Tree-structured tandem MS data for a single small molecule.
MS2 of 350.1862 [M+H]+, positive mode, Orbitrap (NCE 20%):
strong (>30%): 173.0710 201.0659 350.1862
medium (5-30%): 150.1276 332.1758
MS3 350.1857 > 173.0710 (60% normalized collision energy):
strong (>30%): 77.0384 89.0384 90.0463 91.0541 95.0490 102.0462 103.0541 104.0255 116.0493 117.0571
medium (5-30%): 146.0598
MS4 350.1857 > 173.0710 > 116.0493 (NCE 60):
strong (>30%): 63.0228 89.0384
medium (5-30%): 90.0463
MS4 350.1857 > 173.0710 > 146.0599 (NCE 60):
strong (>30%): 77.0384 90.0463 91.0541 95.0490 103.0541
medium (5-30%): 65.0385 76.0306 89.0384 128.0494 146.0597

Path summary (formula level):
C21H24N3O2+ -(C11H15NO)-> C10H9N2O+ -(C2H3NO)-> C8H6N+
C21H24N3O2+ -(C11H15NO)-> C10H9N2O+ -(CHN)-> C9H8NO+
What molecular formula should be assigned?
C21H23N3O2
Q: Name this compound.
N-(4-butylphenyl)-2-(3-methyl-4-oxo-3,4-dihydrophthalazin-1-yl)acetamide
Proposed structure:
CCCCc1ccc(NC(=O)Cc2nn(C)c(=O)c3ccccc23)cc1
